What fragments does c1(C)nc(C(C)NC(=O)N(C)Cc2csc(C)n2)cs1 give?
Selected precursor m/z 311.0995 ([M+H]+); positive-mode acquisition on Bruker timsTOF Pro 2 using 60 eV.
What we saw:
  126.0377=100.0 = C6H8NS+
  112.0221=97.4 = C5H6NS+
  85.0113=60.6
  70.9958=59.6
  82.0658=2.4
